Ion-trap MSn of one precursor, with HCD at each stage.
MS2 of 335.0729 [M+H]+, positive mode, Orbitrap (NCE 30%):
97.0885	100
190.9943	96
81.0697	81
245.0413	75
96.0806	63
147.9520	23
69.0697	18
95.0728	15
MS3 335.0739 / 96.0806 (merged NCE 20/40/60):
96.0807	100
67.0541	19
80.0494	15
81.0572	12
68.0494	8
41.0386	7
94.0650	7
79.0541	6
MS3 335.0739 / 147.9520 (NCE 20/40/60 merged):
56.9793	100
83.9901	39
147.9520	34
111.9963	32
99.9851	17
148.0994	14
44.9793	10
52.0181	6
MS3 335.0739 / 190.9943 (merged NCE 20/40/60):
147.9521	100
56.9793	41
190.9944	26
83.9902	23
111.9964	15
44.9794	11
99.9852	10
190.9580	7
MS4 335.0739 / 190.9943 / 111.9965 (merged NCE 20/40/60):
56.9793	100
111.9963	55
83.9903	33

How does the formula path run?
C12H19N2O5S2+, minus C6H9NO5S2 gives C6H10N+
C12H19N2O5S2+, minus C9H17NO3 gives C3H2NO2S2+
C12H19N2O5S2+, minus C7H12O3 gives C5H7N2O2S2+
formula: C12H18N2O5S2
smiles: CCOCC1CCCN(S(=O)(=O)c2csnc2C(=O)O)C1
